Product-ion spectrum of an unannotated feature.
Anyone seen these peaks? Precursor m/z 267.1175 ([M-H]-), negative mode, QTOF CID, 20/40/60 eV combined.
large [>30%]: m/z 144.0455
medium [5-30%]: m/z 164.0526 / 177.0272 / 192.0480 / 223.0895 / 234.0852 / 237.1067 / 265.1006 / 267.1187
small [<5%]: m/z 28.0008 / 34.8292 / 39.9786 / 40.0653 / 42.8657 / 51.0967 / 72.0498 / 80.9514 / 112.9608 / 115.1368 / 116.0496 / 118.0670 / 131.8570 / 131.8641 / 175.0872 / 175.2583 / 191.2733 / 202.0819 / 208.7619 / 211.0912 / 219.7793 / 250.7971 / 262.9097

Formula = C13H20N2O2S
Smiles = CSCc1cccc(CNC(=O)N(C)CCO)c1
